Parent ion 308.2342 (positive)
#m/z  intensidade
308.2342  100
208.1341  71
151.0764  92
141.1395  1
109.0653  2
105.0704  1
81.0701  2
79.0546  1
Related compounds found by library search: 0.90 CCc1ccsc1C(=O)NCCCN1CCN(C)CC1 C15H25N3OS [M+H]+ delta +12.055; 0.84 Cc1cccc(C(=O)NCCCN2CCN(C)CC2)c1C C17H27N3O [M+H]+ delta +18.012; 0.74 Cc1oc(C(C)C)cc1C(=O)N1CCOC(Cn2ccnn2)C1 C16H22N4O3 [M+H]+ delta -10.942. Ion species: [M+H]+. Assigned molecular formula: C17H29N3O2. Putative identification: 2-methyl-N-[3-(4-methylpiperazin-1-yl)propyl]-5-(propan-2-yl)furan-3-carboxamide. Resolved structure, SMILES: Cc1oc(C(C)C)cc1C(=O)NCCCN1CCN(C)CC1. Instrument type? Bruker timsTOF Pro 2. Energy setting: stepped 20/40/60 eV. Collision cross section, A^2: 180.6.
